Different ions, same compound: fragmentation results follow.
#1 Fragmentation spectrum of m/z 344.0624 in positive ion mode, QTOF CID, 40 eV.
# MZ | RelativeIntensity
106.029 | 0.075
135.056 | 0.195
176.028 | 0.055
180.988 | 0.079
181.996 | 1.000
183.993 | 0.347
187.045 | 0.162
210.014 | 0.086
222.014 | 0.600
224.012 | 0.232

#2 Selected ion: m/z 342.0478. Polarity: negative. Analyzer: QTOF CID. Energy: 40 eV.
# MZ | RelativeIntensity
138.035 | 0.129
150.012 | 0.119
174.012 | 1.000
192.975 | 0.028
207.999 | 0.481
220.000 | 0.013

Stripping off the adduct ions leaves 343.0551 from 344.0624 as [M+H]+, 343.0551 from 342.0478 as [M-H]-.
Question: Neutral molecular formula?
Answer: C17H14ClN3OS
Question: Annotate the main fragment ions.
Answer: from the [M-H]- precursor, 207.999 C10H7ClNS-
Question: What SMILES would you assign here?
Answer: N(Cc1nc(-c2ccc(Cl)cc2)c(C)s1)C(=O)c1ccncc1
